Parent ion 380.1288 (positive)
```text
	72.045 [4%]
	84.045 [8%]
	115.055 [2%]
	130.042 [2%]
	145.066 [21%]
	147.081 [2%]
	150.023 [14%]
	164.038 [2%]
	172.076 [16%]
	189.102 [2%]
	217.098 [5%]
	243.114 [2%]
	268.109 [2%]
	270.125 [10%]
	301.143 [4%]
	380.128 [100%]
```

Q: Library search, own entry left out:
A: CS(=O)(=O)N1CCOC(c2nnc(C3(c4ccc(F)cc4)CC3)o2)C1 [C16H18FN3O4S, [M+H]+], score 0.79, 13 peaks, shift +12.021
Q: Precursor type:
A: [M+H]+
Q: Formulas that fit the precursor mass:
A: C17H21N3O5S (+3.5 ppm), C19H18N5O2P (+4.5 ppm), C10H24ClF2N7S2 (+6.3 ppm); 120 CHNOPSFCl formulas within 10 ppm
Q: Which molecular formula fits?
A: C17H21N3O5S
Q: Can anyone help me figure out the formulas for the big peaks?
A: 270.125 C15H16N3O2+, 150.023 C4H8NO3S+, 145.066 C10H9O+
Q: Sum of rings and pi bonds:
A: 9
Q: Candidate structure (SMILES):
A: COc1cccc(C2CC2c2nnc(C3CN(S(C)(=O)=O)CCO3)o2)c1
Q: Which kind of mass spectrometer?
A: Bruker timsTOF Pro 2
Q: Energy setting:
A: stepped 20/40/60 eV
Q: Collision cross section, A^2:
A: 192.9
